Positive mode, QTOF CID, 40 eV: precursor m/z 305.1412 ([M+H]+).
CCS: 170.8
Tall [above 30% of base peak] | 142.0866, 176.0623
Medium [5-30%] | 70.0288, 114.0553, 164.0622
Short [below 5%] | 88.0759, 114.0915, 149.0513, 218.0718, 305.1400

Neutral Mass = 304.1336
Formula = C15H17FN4O2
Fragments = 176.0623 C9H7FN3+, 164.0622 C8H7FN3+, 142.0866 C7H12NO2+, 114.0553 C5H8NO2+, 70.0288 C3H4NO+
Smiles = O=C(CCNc1ncnc2cccc(F)c12)N1CCOCC1
